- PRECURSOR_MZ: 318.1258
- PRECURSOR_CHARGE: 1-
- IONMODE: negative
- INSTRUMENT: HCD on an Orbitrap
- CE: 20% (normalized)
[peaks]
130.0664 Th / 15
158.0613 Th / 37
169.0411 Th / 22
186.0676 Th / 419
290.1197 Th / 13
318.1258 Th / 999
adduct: [M-H]-
neutral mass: 319.1321
formula: C19H17N3O2
fragments: 186.0676 C10H8N3O-; 158.0613 C10H8NO-
smiles: O=C(CCc1ccccc1)NN=Cc1ccc2cccc(O)c2n1
